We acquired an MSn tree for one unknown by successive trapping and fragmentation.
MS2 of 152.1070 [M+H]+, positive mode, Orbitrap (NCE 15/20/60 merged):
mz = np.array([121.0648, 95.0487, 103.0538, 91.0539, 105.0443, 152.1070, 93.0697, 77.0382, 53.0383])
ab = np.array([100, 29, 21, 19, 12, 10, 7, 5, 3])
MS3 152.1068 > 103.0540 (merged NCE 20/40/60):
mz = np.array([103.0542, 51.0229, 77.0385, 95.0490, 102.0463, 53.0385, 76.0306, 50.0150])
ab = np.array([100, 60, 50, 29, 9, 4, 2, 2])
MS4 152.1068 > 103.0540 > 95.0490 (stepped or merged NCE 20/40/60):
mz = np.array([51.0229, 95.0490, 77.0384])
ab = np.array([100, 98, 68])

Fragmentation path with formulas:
C9H14NO+ -(CH7NO)-> C8H7+
Assigned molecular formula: C9H13NO
Compound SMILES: CNCCc1ccc(O)cc1
Identify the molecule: N-Methyltyramine
